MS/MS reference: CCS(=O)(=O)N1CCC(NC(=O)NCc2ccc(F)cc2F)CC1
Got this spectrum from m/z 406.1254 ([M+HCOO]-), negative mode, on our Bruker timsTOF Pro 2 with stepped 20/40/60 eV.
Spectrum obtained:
[108.013 [38] [C2H6NO2S-] 113.020 [36] 163.054 [25] [C5H11N2O2S-] 191.086 [351] 216.082 [123] 340.116 [176] 360.121 [999] [C15H20F2N3O3S-] 406.125 [679]]
CCS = 191.4
